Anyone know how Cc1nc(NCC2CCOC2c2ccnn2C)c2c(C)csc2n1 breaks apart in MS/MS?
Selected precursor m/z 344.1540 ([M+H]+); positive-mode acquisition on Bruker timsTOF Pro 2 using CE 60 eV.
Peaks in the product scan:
80.0496 0.04, 94.0650 0.04, 95.0602 0.08, 97.0106 0.07, 107.0606 0.06, 118.0526 0.05, 119.0604 0.04, 121.0770 0.04, 122.0062 0.05, 122.0838 0.06, 123.0915 0.06, 124.0219 0.44, 136.0219 0.12, 151.0331 0.38, 153.1031 0.04, 163.0330 1.00, 165.0417 0.18, 175.0326 0.04, 192.0597 0.73, 194.0551 0.04
Ion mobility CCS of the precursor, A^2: 177.8
